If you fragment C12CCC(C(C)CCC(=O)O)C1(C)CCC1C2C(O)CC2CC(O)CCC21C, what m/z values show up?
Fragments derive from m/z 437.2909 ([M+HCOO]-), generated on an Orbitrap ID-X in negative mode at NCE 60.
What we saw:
S, 30-100% | 391.2836
M, 5-30% | 44.9977
W, 0-5% | 373.2733; 409.2946
